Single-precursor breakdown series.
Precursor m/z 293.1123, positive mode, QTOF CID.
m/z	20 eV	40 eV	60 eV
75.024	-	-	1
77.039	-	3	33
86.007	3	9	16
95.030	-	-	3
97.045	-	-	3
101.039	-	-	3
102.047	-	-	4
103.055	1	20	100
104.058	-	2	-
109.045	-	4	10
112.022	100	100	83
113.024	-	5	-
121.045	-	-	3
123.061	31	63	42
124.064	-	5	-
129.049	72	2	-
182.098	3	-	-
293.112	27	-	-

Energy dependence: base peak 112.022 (C5H6NS+) at low CE -> 103.055 (C8H7+) at high CE.
Adduct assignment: [M+H]+
Main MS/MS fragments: 129.049 C5H9N2S+; 123.061 C8H8F+; 112.022 C5H6NS+; 103.055 C8H7+
Anyone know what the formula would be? C15H17FN2OS
Tentative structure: c1cc(F)ccc1C(C)CC(=O)NC(C)c1nccs1
